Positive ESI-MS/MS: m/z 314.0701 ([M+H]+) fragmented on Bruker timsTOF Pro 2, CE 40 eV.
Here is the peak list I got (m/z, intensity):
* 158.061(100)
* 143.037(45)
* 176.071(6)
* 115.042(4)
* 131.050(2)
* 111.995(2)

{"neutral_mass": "313.0618", "precursor_ion": "C16H13ClN3O2+", "fragments": "158.061 C10H8NO+; 115.042 C8H5N+", "formula": "C16H12ClN3O2", "name": "N-(4-chloropyridin-2-yl)-1-methoxyisoquinoline-3-carboxamide", "smiles": "COc1nc(C(=O)Nc2cc(Cl)ccn2)cc2ccccc12"}
